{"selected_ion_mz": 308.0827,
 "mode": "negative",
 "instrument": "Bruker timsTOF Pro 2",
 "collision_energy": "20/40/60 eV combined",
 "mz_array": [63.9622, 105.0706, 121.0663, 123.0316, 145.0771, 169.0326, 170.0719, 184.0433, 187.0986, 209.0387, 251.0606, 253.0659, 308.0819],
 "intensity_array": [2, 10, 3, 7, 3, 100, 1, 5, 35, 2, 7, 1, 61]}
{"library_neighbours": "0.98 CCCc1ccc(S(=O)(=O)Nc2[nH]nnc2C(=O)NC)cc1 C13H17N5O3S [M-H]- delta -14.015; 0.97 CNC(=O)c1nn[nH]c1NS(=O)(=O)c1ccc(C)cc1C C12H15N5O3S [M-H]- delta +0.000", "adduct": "[M-H]-", "neutral_mass": "309.0896", "formula": "C12H15N5O3S", "fragments": "251.0606 C10H11N4O2S-, 184.0433 C8H10NO2S-, 169.0326 C8H9O2S-, 123.0316 C4H3N4O-, 105.0706 C8H9-", "smiles": "[nH]1nnc(C(=O)NC)c1NS(=O)(=O)c1ccc(C)c(C)c1", "name": "5-(3,4-dimethylbenzenesulfonamido)-N-methyl-1H-1,2,3-triazole-4-carboxamide"}
